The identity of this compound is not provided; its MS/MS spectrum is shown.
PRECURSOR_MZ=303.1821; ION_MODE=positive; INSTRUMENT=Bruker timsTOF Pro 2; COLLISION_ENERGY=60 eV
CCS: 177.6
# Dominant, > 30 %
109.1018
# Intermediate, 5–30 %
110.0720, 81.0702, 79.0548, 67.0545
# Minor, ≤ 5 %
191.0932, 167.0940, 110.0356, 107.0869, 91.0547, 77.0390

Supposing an [M+H]+ ion, M works out to 303.1821 - 1.0073 = 302.1748 Da.
Of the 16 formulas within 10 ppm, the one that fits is C16H22N4O2 (+1.8 ppm, RDBE 8).
Assigned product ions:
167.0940 C7H11N4O+, loss of C9H12O
110.0720 C5H8N3+, loss of C11H15NO2
110.0356 C4H4N3O+, loss of C12H19NO
109.1018 C8H13+, loss of C8H10N4O2
81.0702 C6H9+, loss of C10H14N4O2
79.0548 C6H7+, loss of C10H16N4O2
67.0545 C5H7+, loss of C11H16N4O2
Putative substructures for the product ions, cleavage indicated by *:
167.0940 *Nc1cc2n(n1)CCN(C)C2=O
109.1018 *C1(C)CC2CCC1C2
81.0702 *CC1CCC(*)C1
79.0548 *CC1CCC(*)C1
Formula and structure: C16H22N4O2; CN1CCn2nc(NC(=O)C3(C)CC4CCC3C4)cc2C1=O
Closely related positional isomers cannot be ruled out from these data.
